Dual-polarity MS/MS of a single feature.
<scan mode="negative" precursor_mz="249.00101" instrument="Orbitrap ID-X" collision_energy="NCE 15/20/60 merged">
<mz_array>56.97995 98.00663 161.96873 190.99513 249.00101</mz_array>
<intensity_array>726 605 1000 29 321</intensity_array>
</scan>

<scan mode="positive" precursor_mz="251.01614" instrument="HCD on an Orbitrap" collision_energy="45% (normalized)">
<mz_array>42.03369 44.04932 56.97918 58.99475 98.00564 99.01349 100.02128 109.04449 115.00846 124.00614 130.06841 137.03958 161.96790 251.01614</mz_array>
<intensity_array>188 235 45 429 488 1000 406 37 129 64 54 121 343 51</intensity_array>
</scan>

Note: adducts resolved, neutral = 250.0083 from 249.00101 as [M-H]-, 250.0089 from 251.01614 as [M+H]+.
Which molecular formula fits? C7H10N2O4S2. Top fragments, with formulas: from the [M-H]- precursor, 161.96873 C4H4NO2S2-, 98.00663 C4H4NS-. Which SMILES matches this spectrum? O=S(=O)(c1cnc(C)s1)N(C)CC(=O)O.
